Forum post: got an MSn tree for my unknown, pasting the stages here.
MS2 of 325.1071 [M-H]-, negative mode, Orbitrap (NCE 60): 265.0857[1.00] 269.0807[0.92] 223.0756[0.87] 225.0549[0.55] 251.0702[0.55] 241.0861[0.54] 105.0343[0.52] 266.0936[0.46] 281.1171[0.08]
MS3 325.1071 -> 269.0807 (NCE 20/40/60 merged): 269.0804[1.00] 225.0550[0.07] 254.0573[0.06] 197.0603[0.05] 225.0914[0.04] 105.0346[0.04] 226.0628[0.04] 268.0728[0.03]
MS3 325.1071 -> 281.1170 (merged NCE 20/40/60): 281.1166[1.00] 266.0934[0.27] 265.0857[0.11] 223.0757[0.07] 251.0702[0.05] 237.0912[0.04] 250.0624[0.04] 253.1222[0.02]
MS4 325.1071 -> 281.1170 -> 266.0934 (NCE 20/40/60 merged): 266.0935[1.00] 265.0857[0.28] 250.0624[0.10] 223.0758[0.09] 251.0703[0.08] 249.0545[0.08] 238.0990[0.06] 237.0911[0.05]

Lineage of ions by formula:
C19H17O5- -(C3H4O)-> C16H13O4-
C19H17O5- -(CO2)-> C18H17O3- -(CH3)-> C17H14O3-
Formula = C19H18O5
Np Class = Polyketides / Aromatic polyketides
Smiles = CC=C(C)c1cc(O)c(C)c2c1Oc1cc(O)cc(C)c1C(=O)O2
Name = Unguinol
